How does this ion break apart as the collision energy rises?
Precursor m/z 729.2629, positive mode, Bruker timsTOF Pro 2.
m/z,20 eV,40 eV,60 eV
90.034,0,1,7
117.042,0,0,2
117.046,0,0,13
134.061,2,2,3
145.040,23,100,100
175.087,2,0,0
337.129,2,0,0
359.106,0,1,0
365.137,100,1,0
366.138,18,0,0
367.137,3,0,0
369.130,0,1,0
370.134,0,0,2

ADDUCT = [2M+H]+
FRAGMENTS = 145.040 C8H5N2O+
FORMULA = C18H16N6O3
SMILES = c1cccc2c1OC(C(=O)NC)CN2C(=O)c1cccc(-n2cnnn2)c1
